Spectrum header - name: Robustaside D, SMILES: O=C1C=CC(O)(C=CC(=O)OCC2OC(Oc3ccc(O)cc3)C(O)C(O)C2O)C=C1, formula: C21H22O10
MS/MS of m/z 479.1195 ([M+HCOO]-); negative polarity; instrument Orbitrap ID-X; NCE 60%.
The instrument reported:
68.9979 3
108.0216 16
109.0293 100
117.0344 2
161.0243 5
179.0348 4
